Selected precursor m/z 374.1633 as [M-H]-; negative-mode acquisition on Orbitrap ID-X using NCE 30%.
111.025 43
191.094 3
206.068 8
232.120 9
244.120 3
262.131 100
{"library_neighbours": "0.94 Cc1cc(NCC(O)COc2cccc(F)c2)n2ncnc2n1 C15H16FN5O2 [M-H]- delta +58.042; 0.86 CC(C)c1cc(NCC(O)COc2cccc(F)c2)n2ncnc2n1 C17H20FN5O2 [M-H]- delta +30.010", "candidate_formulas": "C18H22FN5O3 (-0.2 ppm), C11H28ClFN7O2P (-2.4 ppm), C16H27FN3O4P (-4.7 ppm); 36 CHNOPSFCl formulas within 5 ppm", "formula": "C18H22FN5O3", "fragments": "262.131 C12H16N5O2-, 232.120 C11H14N5O-, 111.025 C6H4FO-", "smiles": "CC(C)(C)n1ncc2c(=O)[nH]c(NCC(O)COc3ccc(F)cc3)nc21"}
